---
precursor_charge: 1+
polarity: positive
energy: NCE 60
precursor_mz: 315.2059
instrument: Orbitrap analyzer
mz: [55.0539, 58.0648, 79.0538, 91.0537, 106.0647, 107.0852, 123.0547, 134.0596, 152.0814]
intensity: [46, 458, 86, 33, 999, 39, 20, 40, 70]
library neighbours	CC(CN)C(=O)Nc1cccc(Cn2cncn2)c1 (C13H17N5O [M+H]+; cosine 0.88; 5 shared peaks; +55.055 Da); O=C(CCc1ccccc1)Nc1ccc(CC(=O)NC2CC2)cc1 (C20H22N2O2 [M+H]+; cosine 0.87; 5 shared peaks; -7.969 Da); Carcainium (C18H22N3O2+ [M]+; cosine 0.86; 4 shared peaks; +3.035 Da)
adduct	[M+H]+
candidate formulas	C14H27ClN6 (+0.2 ppm), C16H30ClF3 (-0.6 ppm), C19H26N2O2 (-2.6 ppm), C11H28ClFN6O (-3.5 ppm), C12H26N8S (-4.7 ppm); 9 CHNOPSFCl formulas within 5 ppm
formula	C19H26N2O2
groups	amide; benzene ring
smiles	O=C(CCC1CCCC1)Nc1ccc(CC(=O)NC2CC2)cc1
